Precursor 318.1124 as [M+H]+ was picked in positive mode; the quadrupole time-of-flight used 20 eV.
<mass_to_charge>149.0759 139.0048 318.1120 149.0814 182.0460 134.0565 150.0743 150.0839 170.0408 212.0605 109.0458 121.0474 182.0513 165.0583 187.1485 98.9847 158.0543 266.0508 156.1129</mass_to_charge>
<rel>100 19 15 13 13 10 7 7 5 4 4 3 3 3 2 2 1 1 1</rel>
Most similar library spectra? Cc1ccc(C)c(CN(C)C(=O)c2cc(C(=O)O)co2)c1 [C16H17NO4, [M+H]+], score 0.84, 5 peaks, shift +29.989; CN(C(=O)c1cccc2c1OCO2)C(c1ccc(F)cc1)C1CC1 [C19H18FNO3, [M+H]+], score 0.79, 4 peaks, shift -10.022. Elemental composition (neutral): C17H16FNO4. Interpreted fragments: 182.0460 C8H8NO4+, 170.0408 C11H5FN+, 150.0839 C10H11F+, 149.0759 C10H10F+, 109.0458 C7H6F+. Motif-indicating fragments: 109.0458 = fluorobenzyl. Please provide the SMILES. CN(C(=O)c1cc(C(=O)O)co1)C(c1ccc(F)cc1)C1CC1. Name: 5-{[cyclopropyl(4-fluorophenyl)methyl](methyl)carbamoyl}furan-3-carboxylic acid.
